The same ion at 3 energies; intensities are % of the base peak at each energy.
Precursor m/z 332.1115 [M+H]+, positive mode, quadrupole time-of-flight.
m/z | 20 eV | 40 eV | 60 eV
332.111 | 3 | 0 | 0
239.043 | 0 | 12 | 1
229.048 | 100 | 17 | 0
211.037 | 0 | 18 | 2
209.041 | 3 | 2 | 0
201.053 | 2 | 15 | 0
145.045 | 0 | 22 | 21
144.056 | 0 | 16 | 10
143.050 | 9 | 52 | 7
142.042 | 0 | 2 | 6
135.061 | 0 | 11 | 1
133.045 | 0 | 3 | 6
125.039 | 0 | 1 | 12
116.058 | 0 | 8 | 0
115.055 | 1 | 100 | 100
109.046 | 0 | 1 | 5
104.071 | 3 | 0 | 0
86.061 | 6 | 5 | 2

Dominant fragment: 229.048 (C11H8F3O2+) at low energy, 115.055 (C9H7+) at high energy.
Q: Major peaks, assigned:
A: 229.048 C11H8F3O2+, 211.037 C11H6F3O+, 201.053 C10H8F3O+, 143.050 C10H7O+, 125.039 C10H5+, 115.055 C9H7+
Q: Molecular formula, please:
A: C15H16F3NO4
Q: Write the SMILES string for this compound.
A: O=C(O)CCCNC(=O)C1CC1c1ccccc1OC(F)(F)F
